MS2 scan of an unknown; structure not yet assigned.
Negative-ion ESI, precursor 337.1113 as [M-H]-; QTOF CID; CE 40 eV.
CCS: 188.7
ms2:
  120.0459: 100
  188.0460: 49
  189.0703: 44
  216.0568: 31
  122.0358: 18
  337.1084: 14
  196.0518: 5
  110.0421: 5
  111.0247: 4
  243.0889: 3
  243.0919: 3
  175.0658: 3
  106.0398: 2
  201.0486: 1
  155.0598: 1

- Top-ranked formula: C18H15FN4O2
- Best-matching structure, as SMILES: Cc1cc(NC(=O)c2ccc(C(N)=O)cc2)nn1-c1cccc(F)c1
